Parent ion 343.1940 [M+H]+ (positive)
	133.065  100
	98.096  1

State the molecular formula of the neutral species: C19H23FN4O. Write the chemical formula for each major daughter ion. 133.065 C9H9O+. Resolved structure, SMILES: Cc1ccc(C(=O)NCC2CCN(c3ncc(F)cn3)CC2)c(C)c1. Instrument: Orbitrap ID-X. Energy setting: NCE 30%.
